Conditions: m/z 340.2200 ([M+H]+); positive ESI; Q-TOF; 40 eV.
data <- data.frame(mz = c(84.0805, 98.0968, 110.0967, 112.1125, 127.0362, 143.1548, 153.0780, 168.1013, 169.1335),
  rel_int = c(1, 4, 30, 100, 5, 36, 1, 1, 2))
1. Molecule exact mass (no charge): 339.2122
2. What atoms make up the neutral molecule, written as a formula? C18H27F2N3O
3. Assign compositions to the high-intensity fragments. 143.1548 C8H19N2+, 127.0362 C7H5F2+, 112.1125 C7H14N+, 110.0967 C7H12N+, 98.0968 C6H12N+
4. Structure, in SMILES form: CC(CNC(=O)N(C)CC1CCCN(C)C1)c1ccc(F)c(F)c1
